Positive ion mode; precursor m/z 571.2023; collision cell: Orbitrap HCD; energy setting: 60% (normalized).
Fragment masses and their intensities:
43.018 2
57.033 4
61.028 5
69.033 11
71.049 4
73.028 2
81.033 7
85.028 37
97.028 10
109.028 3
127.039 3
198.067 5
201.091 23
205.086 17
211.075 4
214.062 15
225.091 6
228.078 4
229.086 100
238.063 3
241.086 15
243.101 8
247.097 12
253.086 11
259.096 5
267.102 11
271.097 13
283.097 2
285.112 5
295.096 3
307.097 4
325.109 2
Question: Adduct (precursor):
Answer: [M+H]+
Question: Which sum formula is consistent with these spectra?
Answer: C26H34O14
Question: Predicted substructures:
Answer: ketone, phenol, alcohol, methoxy, glycoside, benzene ring
Question: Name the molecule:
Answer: Torachrysone gentiobioside
Question: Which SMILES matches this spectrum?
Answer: COc1cc(OC2OC(COC3OC(CO)C(O)C(O)C3O)C(O)C(O)C2O)c2c(O)c(C(C)=O)c(C)cc2c1
